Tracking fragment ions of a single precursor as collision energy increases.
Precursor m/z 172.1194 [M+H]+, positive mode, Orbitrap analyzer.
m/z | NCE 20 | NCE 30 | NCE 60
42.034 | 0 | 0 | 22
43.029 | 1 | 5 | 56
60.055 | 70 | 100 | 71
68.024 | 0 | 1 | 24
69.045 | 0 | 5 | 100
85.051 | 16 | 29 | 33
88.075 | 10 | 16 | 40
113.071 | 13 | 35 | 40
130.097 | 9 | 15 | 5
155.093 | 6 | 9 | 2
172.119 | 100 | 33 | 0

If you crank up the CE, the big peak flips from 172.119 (C6H14N5O+) to 69.045 (C3H5N2+).
fragments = 113.071 C5H9N2O+; 88.075 C4H10NO+; 85.051 C2H5N4+; 69.045 C3H5N2+; 68.024 C2H2N3+; 60.055 CH6N3+; 43.029 CH3N2+; 42.034 C2H4N+
formula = C6H13N5O
class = Guanidines
smiles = N=C(N=C(N)N)N1CCOCC1
name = N-carbamimidoylmorpholine-4-carboximidamide
